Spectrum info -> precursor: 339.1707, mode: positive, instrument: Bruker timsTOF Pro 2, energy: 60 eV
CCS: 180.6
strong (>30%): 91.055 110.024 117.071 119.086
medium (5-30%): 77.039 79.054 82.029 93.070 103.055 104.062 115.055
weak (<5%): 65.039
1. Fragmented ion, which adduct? [M+H]+
2. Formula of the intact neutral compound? C20H22N2O3
3. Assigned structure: Cc1ccc(CCNC(=O)CN2C(=O)C3C4C=CC(C4)C3C2=O)cc1
4. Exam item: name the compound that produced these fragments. 2-{3,5-dioxo-4-azatricyclo[5.2.1.0,2,6]dec-8-en-4-yl}-N-[2-(4-methylphenyl)ethyl]acetamide
